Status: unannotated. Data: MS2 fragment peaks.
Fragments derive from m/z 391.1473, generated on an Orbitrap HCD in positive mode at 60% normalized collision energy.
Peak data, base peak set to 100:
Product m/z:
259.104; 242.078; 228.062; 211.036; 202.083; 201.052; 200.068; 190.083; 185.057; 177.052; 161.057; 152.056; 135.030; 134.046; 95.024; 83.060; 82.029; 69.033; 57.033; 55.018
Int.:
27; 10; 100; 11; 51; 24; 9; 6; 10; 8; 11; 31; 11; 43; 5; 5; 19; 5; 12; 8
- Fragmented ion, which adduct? [M+H]+
- Suggest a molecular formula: C15H18N8O5
- Name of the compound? Regadenoson
- Which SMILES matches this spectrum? CNC(=O)c1cnn(-c2nc(N)c3ncn(C4OC(CO)C(O)C4O)c3n2)c1
